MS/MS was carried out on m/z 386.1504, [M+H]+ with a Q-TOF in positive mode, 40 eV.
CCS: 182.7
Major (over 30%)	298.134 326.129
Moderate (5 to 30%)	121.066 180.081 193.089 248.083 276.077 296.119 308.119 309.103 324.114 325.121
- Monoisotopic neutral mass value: 385.1426
- Formula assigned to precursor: C23H20N3O3+
- List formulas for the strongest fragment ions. 326.129 C21H16N3O+, 324.114 C21H14N3O+, 308.119 C21H14N3+, 276.077 C16H10N3O2+, 248.083 C15H10N3O+, 193.089 C14H11N+, 180.081 C13H10N+, 121.066 C8H9O+
- What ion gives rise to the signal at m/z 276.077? C16H10N3O2+
- Assign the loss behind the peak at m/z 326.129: C2H4O2
- What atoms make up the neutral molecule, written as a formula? C23H19N3O3
- Unsaturation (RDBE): 16
- functional_groups: amide; methoxy; benzene ring
- So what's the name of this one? 2-methoxy-N-[2-(3-oxo-3,4-dihydroquinoxalin-2-yl)phenyl]-2-phenylacetamide
- Translate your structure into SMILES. c1cccc2[nH]c(=O)c(-c3ccccc3NC(=O)C(OC)c3ccccc3)nc12
